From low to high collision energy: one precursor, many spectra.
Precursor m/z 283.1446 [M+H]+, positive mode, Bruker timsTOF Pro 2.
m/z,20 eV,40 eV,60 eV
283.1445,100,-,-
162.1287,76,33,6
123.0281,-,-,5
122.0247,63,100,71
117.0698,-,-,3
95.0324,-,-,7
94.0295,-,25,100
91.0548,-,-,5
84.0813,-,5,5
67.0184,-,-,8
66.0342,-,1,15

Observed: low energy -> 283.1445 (C17H19N2O2+) base peak; high energy -> 94.0295 (C5H4NO+) base peak.
Fragments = 162.1287 C11H16N+; 122.0247 C6H4NO2+; 94.0295 C5H4NO+; 66.0342 C4H4N+
Formula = C17H18N2O2
Smiles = O=C(c1cccnc1O)N1CCC(c2ccccc2)CC1
